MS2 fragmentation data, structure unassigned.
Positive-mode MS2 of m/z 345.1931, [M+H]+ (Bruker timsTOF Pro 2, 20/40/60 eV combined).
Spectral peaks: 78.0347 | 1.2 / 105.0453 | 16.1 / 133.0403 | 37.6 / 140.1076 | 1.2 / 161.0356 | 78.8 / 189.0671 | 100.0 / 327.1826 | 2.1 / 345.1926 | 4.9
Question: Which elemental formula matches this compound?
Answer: C18H24N4O3
Question: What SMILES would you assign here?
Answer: CCC1(CC)CNC(=O)C1NC(=O)c1ccc2[nH]c(OCC)nc2c1
